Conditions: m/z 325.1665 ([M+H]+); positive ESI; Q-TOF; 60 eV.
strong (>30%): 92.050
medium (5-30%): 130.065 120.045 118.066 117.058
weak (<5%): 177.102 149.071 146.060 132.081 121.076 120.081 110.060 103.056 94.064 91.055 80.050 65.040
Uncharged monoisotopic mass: 324.1586. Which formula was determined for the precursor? C18H21N4O2+. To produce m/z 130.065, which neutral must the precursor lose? C9H13N3O2. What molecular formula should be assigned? C18H20N4O2. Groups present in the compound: amide; lactam; pyridine. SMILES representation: Cc1cncc(C(=O)NCC2CC(=O)N(C)C2c2cccnc2)c1.
